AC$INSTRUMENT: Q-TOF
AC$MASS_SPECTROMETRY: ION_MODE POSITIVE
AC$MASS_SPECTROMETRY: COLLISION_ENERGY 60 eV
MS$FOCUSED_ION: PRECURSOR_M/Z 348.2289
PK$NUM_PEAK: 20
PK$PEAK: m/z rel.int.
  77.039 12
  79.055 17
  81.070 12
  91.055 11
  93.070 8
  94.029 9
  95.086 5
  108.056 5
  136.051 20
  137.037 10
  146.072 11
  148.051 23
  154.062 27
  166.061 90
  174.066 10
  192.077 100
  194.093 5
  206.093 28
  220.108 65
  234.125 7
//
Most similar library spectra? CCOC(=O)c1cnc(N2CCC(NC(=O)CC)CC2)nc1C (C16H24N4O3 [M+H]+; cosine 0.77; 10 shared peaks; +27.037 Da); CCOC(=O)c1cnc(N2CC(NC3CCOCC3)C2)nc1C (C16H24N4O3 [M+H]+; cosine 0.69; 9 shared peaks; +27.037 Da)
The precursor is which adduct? [M+H]+
Possible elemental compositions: C12H29N9OS (+0.1 ppm), C19H29N3O3 (+2.1 ppm), C12H26FN9O2 (+6.5 ppm), C19H32ClF2N (+7.2 ppm), C14H27F2N7O (-8.3 ppm); 20 CHNOPSFCl formulas within 10 ppm
What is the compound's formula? C19H29N3O3
Precursor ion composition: C19H30N3O3+
What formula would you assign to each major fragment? 220.108 C11H14N3O2+, 206.093 C10H12N3O2+, 192.077 C9H10N3O2+, 166.061 C7H8N3O2+, 148.051 C7H6N3O+
Present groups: ester; alcohol; piperidine; pyrimidine
What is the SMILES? CCOC(=O)c1cnc(N2CCCCC2C2CCCCC2O)nc1C
